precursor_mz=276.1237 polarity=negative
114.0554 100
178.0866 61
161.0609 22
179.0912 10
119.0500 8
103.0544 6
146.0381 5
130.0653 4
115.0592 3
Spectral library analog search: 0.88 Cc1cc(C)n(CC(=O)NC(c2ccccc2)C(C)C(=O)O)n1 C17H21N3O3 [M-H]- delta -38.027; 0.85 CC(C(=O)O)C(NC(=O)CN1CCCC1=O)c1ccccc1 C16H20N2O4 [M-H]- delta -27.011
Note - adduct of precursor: [M-H]-
What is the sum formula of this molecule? C15H19NO4
MS2 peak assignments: 178.0866 C10H12NO2-; 161.0609 C10H9O2-; 146.0381 C9H6O2-; 130.0653 C9H8N-; 119.0500 C8H7O-; 114.0554 C5H8NO2-; 103.0544 C8H7-
Compound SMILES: C(=O)(O)C1CCN(C(=O)CCc2cccc(OC)c2)C1
MS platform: Bruker timsTOF Pro 2
Energy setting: 40 eV
Collision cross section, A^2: 188.4
